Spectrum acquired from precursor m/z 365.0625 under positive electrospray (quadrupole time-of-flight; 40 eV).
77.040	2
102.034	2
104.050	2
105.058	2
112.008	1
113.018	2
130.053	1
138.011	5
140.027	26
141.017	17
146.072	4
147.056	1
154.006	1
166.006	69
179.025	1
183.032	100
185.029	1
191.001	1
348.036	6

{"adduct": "[M+H]+", "formula": "C16H11ClF2N4O2", "fragments": "348.036 C16H9ClF2N3O2+; 183.032 C8H8ClN2O+; 166.006 C8H5ClNO+", "groups": "amide, aniline nitrogen, benzene ring, aryl fluoride, aryl chloride", "smiles": "n1oc(-c2ccc(F)cc2F)nc1CNc1ccc(C(N)=O)c(Cl)c1", "name": "2-chloro-4-({[5-(2,4-difluorophenyl)-1,2,4-oxadiazol-3-yl]methyl}amino)benzamide"}
